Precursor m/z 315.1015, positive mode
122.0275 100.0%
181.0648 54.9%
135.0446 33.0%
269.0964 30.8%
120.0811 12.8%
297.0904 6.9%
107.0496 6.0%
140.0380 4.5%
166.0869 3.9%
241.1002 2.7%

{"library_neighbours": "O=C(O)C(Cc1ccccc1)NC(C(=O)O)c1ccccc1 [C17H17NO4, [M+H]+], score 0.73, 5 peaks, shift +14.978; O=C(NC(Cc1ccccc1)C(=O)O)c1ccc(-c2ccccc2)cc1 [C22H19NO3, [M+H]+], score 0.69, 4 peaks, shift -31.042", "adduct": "[M+H]+", "candidate_formulas": "C13H16ClFN4O2 (-1.1 ppm), C13H18N2O5S (+1.8 ppm), C11H21ClFN2O3P (-6.4 ppm), C11H15ClF4N4 (+6.6 ppm); 62 CHNOPSFCl formulas within 10 ppm", "formula": "C13H18N2O5S", "fragments": "297.0904 C13H17N2O4S+, 269.0964 C12H17N2O3S+, 166.0869 C9H12NO2+, 135.0446 C8H7O2+, 122.0275 C3H8NO2S+, 120.0811 C8H10N+, 107.0496 C7H7O+", "groups": "carboxylic acid, amide, sulfonamide, benzene ring", "smiles": "CN(C(=O)CN(C)S(C)(=O)=O)C(C(=O)O)c1ccccc1", "instrument": "Bruker timsTOF Pro 2", "collision_energy": "20 eV", "ccs": "167.6"}
